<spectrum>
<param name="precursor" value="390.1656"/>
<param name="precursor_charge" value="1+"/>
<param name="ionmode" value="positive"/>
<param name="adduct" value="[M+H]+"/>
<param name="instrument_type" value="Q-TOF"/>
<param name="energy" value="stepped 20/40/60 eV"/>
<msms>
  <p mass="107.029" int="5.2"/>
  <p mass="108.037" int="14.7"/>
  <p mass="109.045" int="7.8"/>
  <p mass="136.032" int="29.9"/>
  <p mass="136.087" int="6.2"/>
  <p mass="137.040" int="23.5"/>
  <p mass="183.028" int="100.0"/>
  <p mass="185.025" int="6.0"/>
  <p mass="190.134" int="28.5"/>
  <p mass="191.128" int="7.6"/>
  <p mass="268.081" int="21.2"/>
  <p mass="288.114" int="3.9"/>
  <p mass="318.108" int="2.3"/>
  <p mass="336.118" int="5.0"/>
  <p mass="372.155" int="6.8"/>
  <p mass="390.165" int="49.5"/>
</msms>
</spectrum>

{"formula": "C20H24FN3O2S", "smiles": "CSCc1cc(C(=O)NC2CCOC2c2cnn(CC3CC3)c2)ccc1F"}
